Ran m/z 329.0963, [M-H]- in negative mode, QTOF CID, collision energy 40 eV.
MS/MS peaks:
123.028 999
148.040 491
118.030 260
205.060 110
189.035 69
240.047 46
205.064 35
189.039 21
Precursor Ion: C17H17N2O3S-
Formula: C17H18N2O3S
Groups: amide; methoxy; benzene ring; thiophene
Smiles: CNC(=O)c1ccc(OC)c(NC(=O)c2sccc2C2CC2)c1
Name: 3-cyclopropyl-N-[2-methoxy-5-(methylcarbamoyl)phenyl]thiophene-2-carboxamide
